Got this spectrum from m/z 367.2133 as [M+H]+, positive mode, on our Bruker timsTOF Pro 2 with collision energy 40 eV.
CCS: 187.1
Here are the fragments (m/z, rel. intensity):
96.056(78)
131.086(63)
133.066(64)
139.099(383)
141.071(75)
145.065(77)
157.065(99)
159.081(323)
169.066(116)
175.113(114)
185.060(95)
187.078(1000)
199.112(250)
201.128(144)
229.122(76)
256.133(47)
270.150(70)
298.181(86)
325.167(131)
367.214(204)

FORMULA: C21H26N4O2
SMILES: CC1c2nncn2CCN1C(=O)C1CC12CCOc1ccc(C(C)C)cc12
